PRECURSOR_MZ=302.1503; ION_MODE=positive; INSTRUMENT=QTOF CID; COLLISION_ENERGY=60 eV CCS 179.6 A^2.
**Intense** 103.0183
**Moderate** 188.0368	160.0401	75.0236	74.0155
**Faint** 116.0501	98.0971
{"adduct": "[M+H]+", "formula": "C16H19N3O3", "smiles": "O=C(NCC1CCCNC1)c1ccc2c(c1)C(=O)N(C)C2=O"}
